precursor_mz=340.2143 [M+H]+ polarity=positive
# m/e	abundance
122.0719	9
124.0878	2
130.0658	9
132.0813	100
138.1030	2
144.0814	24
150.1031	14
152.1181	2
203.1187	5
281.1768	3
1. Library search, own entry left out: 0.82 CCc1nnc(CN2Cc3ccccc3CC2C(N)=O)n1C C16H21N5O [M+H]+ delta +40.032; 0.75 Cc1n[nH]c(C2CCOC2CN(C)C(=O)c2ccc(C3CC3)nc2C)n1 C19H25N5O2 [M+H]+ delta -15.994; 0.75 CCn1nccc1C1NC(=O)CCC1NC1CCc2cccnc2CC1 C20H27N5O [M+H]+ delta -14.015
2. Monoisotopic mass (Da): 339.2059
3. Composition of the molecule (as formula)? C19H25N5O
4. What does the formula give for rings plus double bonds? 10
5. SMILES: CNC(=O)C1Cc2ccccc2CN1Cc1nnc(C2CCC2)n1C
6. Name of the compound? 2-[(5-cyclobutyl-4-methyl-4H-1,2,4-triazol-3-yl)methyl]-N-methyl-1,2,3,4-tetrahydroisoquinoline-3-carboxamide
7. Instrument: Bruker timsTOF Pro 2
8. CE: 40 eV
9. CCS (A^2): 185.1
